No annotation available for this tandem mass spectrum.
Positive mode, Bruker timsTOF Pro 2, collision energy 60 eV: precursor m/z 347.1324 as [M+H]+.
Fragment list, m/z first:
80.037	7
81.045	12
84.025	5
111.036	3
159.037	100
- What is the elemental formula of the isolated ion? C17H17F2N4O2+
- The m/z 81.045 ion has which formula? C4H5N2+
- Suggest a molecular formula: C17H16F2N4O2
- Functional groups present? benzene ring, pyrazole
- Elucidated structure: Cn1nc(-c2nc(-c3cccc4c3OC(C)(C)C4)no2)cc1C(F)F
